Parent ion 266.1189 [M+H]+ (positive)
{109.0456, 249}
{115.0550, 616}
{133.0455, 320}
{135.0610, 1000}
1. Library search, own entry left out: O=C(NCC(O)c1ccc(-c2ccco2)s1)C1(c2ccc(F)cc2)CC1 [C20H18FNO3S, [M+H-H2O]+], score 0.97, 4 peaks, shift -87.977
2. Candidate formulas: C14H16FNO3 (+0.8 ppm), C12H18F3NS (+1.6 ppm), C8H17FN5O2P (+4.7 ppm), C14H19NO2S (-7.6 ppm); 17 CHNOPSFCl formulas within 10 ppm
3. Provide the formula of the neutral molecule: C14H16FNO3
4. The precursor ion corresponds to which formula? C14H17FNO3+
5. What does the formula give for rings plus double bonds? 7
6. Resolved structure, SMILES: CCN(CC(=O)O)C(=O)C1(c2ccccc2F)CC1
7. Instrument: Bruker timsTOF Pro 2
8. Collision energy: 40 eV
9. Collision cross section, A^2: 154.4
